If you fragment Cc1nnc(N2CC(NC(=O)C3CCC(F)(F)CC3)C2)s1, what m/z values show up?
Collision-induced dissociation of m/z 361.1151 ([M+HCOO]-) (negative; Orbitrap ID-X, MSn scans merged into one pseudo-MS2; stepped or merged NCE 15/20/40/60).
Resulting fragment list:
moz = [295.1033, 315.1098, 57.9755, 99.0022, 44.9978, 67.0301, 41.9983, 169.0553, 275.0972, 140.0287, 195.0345, 114.0131, 168.0829, 222.1046, 41.0144, 273.0815];
relInt = [1000, 928, 312, 247, 159, 146, 112, 103, 94, 85, 76, 56, 48, 31, 27, 23];
